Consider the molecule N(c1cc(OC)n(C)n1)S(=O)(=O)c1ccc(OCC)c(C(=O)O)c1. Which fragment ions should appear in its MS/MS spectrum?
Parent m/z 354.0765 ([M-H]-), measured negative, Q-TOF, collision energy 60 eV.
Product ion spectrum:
76.032 (Intensität 36)
92.027 (Intensität 100)
92.051 (Intensität 43)
93.035 (Intensität 42)
108.022 (Intensität 77)
111.044 (Intensität 81)
121.029 (Intensität 44)
156.013 (Intensität 69)
Collision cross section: 173.1
